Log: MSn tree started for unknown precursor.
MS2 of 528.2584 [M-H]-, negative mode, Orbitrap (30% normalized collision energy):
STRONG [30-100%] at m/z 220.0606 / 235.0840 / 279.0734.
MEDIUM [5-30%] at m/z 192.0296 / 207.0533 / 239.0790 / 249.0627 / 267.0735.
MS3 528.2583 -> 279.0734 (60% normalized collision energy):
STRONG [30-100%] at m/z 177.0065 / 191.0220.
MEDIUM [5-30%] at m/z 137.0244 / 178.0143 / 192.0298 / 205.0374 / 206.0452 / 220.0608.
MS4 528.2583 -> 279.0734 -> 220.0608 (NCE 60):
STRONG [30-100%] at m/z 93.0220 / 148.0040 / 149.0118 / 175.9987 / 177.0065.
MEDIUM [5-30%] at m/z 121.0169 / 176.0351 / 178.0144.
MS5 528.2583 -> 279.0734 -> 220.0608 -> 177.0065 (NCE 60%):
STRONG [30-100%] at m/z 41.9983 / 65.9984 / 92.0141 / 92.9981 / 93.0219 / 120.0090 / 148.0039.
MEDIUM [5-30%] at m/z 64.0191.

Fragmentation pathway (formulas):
C29H38NO8- -(C16H25O2)-> C13H13NO6- -(C2H3O2)-> C11H10NO4- -(C3H7)-> C8H3NO4-
Best-fit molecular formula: C29H39NO8. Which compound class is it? Amino acids, peptides, and analogues. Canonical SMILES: COc1cc2c(c(O)c1OCC=C(C)CCC=C(C)CCC=C(C)C)CN(C(CCC(=O)O)C(=O)O)C2=O.
